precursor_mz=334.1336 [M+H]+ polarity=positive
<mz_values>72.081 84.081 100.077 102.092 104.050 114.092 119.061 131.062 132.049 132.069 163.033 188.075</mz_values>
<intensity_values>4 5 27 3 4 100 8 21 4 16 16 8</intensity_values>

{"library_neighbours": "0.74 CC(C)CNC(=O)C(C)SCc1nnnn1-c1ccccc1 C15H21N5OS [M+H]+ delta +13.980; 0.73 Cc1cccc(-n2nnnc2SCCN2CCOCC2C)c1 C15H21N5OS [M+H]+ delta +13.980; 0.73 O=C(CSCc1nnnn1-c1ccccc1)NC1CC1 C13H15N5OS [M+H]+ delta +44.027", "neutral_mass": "333.1259", "candidate_formulas": "C15H16F5N3 (-0.3 ppm), C9H18F3N5O5 (+1.0 ppm), C15H19N5O2S (+1.1 ppm), C11H24FNO7S (+1.7 ppm), C14H21ClFN3O3 (+2.3 ppm); 55 CHNOPSFCl formulas within 10 ppm", "formula": "C15H19N5O2S", "diagnostic_ions": "100.077 = methylene-morpholinium", "rdbe": "9", "name": "1-(2-methylmorpholin-4-yl)-2-{[(1-phenyl-1H-1,2,3,4-tetrazol-5-yl)methyl]sulfanyl}ethan-1-one", "smiles": "CC1CN(C(=O)CSCc2nnnn2-c2ccccc2)CCO1", "instrument": "Bruker timsTOF Pro 2", "collision_energy": "40 eV", "ccs": "178.4"}
